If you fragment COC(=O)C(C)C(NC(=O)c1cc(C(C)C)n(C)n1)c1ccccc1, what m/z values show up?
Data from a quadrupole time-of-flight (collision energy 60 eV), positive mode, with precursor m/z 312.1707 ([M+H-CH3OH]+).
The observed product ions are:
- intense, >30%: 151.0870
- moderate, 5-30%: 107.0614	108.0693	115.0550	136.0636
- faint, <5%: 79.0542	83.0476	94.0542	115.0654	117.0710	157.0652	224.0831
Ion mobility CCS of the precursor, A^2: 177.8
